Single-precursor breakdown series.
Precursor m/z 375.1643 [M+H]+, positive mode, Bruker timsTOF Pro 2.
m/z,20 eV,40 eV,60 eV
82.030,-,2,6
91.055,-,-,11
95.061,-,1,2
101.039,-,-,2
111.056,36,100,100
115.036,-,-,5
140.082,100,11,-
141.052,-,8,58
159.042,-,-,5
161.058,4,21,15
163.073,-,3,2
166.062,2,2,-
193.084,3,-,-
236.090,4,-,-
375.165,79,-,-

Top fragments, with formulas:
161.058 C8H8F3+, 141.052 C8H7F2+, 140.082 C6H10N3O+
Which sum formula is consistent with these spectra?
C16H21F3N4O3
Proposed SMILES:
COC1(C(F)(F)F)CC2CC1CC2NC(=O)N1CC(c2nc(C)no2)C1
